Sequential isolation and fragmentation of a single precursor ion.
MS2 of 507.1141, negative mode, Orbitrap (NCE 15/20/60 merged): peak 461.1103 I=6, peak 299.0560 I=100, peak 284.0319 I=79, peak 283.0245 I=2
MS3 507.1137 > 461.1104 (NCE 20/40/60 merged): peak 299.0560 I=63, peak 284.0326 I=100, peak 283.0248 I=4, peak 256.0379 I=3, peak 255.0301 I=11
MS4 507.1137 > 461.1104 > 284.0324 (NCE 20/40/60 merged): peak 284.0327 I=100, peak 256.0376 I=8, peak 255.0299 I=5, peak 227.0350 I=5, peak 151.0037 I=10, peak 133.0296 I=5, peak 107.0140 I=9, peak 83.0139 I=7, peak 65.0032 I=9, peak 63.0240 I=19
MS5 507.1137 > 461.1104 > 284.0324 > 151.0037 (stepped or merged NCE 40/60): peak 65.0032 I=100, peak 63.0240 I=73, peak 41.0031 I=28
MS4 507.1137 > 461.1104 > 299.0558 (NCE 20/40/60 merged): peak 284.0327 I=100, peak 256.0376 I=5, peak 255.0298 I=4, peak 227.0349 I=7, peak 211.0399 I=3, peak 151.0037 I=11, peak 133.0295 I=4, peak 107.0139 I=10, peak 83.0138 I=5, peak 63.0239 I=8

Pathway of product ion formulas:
C23H23O13- -(CH2O2)-> C22H21O11- -(C7H13O5)-> C15H8O6-
C23H23O13- -(CH2O2)-> C22H21O11- -(C6H10O5)-> C16H11O6-
1. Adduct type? [M+HCOO]-
2. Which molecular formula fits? C22H22O11
3. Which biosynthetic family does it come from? Shikimates and Phenylpropanoids / Flavonoids / Flavones
4. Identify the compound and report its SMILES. COc1ccc(-c2cc(=O)c3c(O)cc(OC4OC(CO)C(O)C(O)C4O)cc3o2)cc1O
